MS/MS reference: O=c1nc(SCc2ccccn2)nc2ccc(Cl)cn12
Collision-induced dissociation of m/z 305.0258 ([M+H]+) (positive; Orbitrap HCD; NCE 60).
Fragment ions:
peaks = [(124.0214, 100, "C6H6NS+"), (110.0599, 49), (185.9888, 23, "C6H5ClN3S+"), (122.0058, 14, "C6H4NS+"), (158.9778, 13), (120.0443, 11), (130.0054, 10), (154.0165, 10, "C6H5ClN3+"), (92.0494, 9, "C6H6N+"), (203.0371, 7), (65.0385, 6), (118.0525, 5)]
